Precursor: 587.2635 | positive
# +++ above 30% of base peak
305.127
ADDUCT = [2M+Na]+
FORMULA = C17H18N2O2
PRECURSOR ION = C34H36N4NaO4+
INSTRUMENT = Bruker timsTOF Pro 2
COLLISION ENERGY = 20 eV
CCS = 239.2
